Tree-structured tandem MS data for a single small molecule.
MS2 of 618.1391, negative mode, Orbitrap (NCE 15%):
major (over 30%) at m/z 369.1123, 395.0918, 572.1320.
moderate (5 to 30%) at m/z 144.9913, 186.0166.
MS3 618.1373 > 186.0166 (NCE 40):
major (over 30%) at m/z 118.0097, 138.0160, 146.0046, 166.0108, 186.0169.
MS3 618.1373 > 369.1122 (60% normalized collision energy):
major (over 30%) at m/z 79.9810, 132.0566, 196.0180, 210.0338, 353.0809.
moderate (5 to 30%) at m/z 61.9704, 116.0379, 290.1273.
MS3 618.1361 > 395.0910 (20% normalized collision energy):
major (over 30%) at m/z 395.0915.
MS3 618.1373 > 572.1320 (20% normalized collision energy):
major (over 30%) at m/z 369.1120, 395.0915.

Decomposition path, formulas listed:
C26H23F3N7O6S- -(CH2O2)-> C25H21F3N7O4S-
State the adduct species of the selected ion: [M+HCOO]-
From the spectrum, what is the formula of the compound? C25H22F3N7O4S
What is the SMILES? CN(c1ccc(NC(=O)Nc2ccc(OC(F)(F)F)cc2)cc1)c1ccnc(Nc2cccc(S(N)(=O)=O)c2)n1
